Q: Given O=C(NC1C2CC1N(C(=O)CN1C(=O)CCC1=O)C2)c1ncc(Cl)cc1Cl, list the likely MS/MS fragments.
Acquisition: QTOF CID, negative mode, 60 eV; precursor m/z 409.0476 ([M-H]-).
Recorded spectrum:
163.051 21 C8H7N2O2-
112.039 177 C5H6NO2-
98.025 999 C4H4NO2-
97.030 21 C5H5O2-
84.009 318 C3H2NO2-
83.025 995 C3H3N2O-
82.029 54 C4H4NO-
CCS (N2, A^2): 187.2
